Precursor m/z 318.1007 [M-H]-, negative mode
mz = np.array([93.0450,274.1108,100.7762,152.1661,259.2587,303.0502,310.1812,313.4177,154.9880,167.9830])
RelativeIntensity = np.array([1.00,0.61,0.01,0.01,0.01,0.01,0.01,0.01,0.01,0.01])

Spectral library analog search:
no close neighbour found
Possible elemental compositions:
C11H19Cl2N7 (+0.2 ppm), C16H18ClN3O2 (-2.4 ppm), C12H19FN3O4P (-5.5 ppm), C8H19ClFN5O5 (+6.6 ppm); 51 CHNOPSFCl formulas within 10 ppm
Give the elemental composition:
C16H18ClN3O2
The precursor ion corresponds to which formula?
C16H17ClN3O2-
What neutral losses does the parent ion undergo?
CO2 (carbon dioxide) to 274.1108
How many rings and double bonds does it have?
9
Name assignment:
3-chloro-2-{[4-(1H-pyrazol-4-yl)piperidin-1-yl]methyl}benzoic acid
Annotated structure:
O=C(O)c1cccc(Cl)c1CN1CCC(c2cn[nH]c2)CC1
Which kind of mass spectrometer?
Bruker timsTOF Pro 2
CE:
40 eV
CCS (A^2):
194.3
